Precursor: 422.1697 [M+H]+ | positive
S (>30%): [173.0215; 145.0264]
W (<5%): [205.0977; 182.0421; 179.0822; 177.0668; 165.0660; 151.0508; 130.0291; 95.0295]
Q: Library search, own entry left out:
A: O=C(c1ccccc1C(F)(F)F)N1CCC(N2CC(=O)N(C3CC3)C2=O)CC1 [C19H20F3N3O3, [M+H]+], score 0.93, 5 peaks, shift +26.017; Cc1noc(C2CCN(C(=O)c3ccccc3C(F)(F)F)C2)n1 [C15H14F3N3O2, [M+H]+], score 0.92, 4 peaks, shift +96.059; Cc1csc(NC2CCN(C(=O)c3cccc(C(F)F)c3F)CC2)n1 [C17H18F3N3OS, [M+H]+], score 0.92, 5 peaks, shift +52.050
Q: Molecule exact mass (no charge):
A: 421.1613
Q: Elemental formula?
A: C21H22F3N3O3
Q: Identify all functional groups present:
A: ester; amide; benzene ring; pyridine; trifluoromethyl
Q: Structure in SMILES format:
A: CCOC(=O)c1ccc(N2CCCN(C(=O)c3ccccc3C(F)(F)F)CC2)nc1
Q: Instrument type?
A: Bruker timsTOF Pro 2
Q: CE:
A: 60 eV
Q: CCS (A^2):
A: 188.9
